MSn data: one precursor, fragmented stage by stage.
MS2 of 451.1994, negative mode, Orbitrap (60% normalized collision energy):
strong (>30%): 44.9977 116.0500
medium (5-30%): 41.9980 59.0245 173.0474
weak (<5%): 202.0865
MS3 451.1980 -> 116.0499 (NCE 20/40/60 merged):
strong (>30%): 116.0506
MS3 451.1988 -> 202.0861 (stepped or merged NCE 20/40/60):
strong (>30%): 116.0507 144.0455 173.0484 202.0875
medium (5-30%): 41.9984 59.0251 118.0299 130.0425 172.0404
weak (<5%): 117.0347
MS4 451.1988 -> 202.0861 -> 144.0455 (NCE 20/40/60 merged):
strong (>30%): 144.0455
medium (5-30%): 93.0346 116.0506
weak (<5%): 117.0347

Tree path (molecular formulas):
C24H27N4O5- -(C16H21N3O5)-> C8H6N-
Precursor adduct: [M+HCOO]-. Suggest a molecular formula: C23H26N4O3. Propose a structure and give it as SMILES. CCOc1ccc(N2CC(NC(=O)NCCn3ccc4ccccc43)CC2=O)cc1.
